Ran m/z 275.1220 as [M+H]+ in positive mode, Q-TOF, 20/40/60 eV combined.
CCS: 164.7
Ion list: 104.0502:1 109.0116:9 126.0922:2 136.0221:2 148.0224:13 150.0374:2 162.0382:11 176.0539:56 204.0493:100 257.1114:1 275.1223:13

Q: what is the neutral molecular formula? C15H18N2OS. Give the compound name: 4-(1,3-benzothiazol-2-yl)-N-(cyclopropylmethyl)butanamide. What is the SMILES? O=C(CCCc1nc2ccccc2s1)NCC1CC1.
